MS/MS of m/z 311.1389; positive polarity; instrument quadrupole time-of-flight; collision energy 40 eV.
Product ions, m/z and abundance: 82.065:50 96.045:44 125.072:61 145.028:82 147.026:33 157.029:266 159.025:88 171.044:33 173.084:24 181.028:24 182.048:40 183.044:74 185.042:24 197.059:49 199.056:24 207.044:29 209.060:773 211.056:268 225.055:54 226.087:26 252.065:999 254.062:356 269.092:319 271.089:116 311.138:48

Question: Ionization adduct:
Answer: [M+H]+
Question: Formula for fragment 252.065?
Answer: C10H11ClN5O+
Question: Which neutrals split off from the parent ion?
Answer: C3H6 (propene) to 269.092
Question: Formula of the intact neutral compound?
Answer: C13H19ClN6O
Question: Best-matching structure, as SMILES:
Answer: C12CCN(c3ncnc(N)c3Cl)CC1NC(=O)N2C(C)C
